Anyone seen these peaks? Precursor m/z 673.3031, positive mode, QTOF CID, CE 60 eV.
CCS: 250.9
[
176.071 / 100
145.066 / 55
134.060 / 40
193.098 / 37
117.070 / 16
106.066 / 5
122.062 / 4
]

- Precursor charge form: [2M+H]+
- exact_mass_neutral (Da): 336.1474
- Which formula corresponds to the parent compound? C20H20N2O3
- Fragment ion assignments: 193.098 C10H13N2O2+; 176.071 C10H10NO2+; 145.066 C10H9O+; 134.060 C8H8NO+; 122.062 C7H8NO+; 117.070 C9H9+; 106.066 C7H8N+
- What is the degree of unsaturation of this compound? 12
- What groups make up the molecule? amide; benzene ring; furan
- Suggested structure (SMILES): CC(=O)NCc1ccc(C(=O)NCCc2cc3ccccc3o2)cc1
- So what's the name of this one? N-[2-(1-benzofuran-2-yl)ethyl]-4-(acetamidomethyl)benzamide
